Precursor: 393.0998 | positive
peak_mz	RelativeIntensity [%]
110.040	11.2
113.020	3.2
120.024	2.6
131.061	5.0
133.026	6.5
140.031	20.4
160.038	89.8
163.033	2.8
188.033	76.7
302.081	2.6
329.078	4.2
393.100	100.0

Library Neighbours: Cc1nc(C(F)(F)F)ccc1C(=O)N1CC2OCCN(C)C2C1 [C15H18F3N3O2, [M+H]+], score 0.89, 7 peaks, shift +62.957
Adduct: [M+H]+
Formula: C18H15F3N4OS
Fragments: 329.078 C17H10F3N3O+; 188.033 C8H5F3NO+; 160.038 C7H5F3N+
Groups: amide; thioether; benzene ring; pyridine; pyrazole; trifluoromethyl
Smiles: CSc1cnn(-c2ccccc2)c1NC(=O)c1ccc(C(F)(F)F)nc1C
Instrument: Bruker timsTOF Pro 2
Collision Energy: 20/40/60 eV combined
Ccs: 191.8
